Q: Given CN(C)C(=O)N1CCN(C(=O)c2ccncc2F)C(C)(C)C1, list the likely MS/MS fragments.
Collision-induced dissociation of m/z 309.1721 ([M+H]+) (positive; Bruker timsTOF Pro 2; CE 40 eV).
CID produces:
72.046   63 [C3H6NO+]
98.041   100 [C5H5FN+]
111.092   10 [C6H11N2+]
113.072   9 [C5H9N2O+]
119.061   23
124.020   49 [C6H3FNO+]
139.067   7 [C7H8FN2+]
139.088   15
143.098   5
167.062   35 [C8H8FN2O+]
169.134   35 [C9H17N2O+]
309.173   9 [C15H22FN4O2+]
Ion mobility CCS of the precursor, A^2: 173.6
